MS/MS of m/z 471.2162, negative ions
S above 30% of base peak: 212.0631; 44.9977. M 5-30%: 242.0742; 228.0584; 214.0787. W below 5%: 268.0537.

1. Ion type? [M+HCOO]-
2. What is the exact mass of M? 426.2180
3. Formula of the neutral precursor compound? C22H27FN6O2
4. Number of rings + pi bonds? 12
5. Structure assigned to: N-[2-(4-ETHYLPIPERAZIN-1-YL)ETHYL]-2-[3-(4-FLUOROPHENYL)-2-OXO-1H,2H,3H-IMIDAZO[4,5-B]PYRIDIN-1-YL]ACETAMIDE
6. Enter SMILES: CCN1CCN(CCNC(=O)Cn2c(=O)n(-c3ccc(F)cc3)c3ncccc32)CC1
7. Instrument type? Orbitrap ID-X
8. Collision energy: NCE 60
